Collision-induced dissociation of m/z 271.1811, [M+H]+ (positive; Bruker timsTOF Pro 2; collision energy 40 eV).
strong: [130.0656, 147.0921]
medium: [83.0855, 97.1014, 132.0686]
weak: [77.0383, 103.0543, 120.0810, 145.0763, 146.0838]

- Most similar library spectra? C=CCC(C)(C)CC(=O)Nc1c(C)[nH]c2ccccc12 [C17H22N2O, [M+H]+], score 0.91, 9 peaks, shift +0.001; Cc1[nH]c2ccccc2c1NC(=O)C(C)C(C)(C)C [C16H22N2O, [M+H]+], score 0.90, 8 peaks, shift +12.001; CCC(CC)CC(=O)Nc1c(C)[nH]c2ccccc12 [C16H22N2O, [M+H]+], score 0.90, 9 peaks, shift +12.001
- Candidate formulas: C17H22N2O (+2.3 ppm), C15H27O2P (-3.9 ppm), C10H19FN8 (+8.0 ppm); 10 CHNOPSFCl formulas within 10 ppm
- Suggest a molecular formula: C17H22N2O
- Report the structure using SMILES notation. Cc1[nH]c2ccccc2c1NC(=O)CC1(C)CCCC1
- Title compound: N-(2-methyl-1H-indol-3-yl)-2-(1-methylcyclopentyl)acetamide
